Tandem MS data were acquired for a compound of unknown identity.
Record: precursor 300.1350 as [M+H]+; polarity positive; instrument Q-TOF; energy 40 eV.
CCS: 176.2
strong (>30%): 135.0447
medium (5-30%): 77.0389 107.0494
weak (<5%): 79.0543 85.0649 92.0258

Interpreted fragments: 107.0494 C7H7O+, 92.0258 C4H2N3+, 77.0389 C6H5+. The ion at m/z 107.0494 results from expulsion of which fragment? C9H11N3O2. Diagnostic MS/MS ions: 77.0389 = phenyl. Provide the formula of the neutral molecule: C16H17N3O3. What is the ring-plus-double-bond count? 10. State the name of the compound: 2-(4-methoxyphenyl)-5-{[(oxolan-2-yl)methyl]amino}-1,3-oxazole-4-carbonitrile. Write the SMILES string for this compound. COc1ccc(-c2nc(C#N)c(NCC3CCCO3)o2)cc1.
